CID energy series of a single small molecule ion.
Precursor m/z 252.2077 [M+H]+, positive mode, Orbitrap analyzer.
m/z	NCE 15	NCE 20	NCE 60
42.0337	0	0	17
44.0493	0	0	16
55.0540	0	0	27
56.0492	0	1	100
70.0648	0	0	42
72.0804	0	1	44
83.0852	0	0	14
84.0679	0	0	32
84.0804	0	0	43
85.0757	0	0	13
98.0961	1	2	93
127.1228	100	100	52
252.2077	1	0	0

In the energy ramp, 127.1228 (C7H15N2+) starts as the base peak and 56.0492 (C3H6N+) ends as it.
{"fragments": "127.1228 C7H15N2+, 98.0961 C6H12N+, 85.0757 C4H9N2+, 84.0804 C5H10N+, 84.0679 C4H8N2+, 83.0852 C6H11+, 72.0804 C4H10N+, 70.0648 C4H8N+", "formula": "C14H25N3O", "smiles": "O=C(NC1CCCCC1)N1CCN(C2CC2)CC1"}
